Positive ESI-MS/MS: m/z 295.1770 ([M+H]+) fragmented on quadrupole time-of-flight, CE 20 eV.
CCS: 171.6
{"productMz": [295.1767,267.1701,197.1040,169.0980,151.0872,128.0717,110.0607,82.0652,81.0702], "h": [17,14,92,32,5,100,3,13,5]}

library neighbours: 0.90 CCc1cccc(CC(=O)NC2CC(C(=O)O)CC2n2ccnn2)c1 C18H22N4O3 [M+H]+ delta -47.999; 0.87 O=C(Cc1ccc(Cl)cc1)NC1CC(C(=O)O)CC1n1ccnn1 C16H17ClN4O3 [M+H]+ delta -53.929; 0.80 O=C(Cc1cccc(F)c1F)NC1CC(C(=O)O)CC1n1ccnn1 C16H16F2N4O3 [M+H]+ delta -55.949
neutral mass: 294.1692
candidate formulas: C14H22N4O3 (+1.8 ppm), C14H30O2S2 (+3.4 ppm), C12H27N2O4P (-3.8 ppm), C13H27ClN2O3 (-4.4 ppm), C8H23N8O2P (+5.3 ppm); 13 CHNOPSFCl formulas within 10 ppm
formula: C14H22N4O3
fragments: 197.1040 C8H13N4O2+, 128.0717 C6H10NO2+, 110.0607 C6H8NO+, 82.0652 C5H8N+, 81.0702 C6H9+
smiles: CC(C)CCC(=O)NC1CC(C(=O)O)CC1n1ccnn1
